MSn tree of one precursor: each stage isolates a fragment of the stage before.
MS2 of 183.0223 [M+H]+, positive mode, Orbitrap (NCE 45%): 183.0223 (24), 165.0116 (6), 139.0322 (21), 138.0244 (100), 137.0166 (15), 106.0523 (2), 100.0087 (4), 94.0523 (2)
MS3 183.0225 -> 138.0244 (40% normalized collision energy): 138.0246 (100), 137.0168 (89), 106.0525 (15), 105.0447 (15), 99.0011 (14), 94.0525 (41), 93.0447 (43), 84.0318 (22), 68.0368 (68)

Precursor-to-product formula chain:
C7H7N2O2S+ -(CHO2)-> C6H6N2S+
- Molecular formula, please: C7H6N2O2S
- Canonical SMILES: O=C(O)Cc1csc2nccn12
